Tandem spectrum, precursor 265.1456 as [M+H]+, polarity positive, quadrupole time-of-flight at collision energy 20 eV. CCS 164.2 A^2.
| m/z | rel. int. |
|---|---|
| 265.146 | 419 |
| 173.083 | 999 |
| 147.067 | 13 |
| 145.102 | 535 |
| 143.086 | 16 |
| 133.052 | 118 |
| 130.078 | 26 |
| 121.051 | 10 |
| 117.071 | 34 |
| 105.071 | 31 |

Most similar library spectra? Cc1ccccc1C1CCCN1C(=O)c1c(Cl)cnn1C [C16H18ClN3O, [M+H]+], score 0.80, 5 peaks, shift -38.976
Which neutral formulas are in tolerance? C16H16N4 (+3.1 ppm), C8H17F5N4 (+3.7 ppm), C11H22FN2O2P (-7.5 ppm); 14 CHNOPSFCl formulas within 10 ppm
Assigned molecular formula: C16H16N4
What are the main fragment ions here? 173.083 C9H9N4+; 145.102 C11H13+; 133.052 C6H5N4+; 117.071 C9H9+; 105.071 C8H9+
Which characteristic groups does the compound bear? nitrile; benzene ring; pyrrolidine
Structure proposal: Cc1ccccc1C1CCCN1c1cnc(C#N)cn1
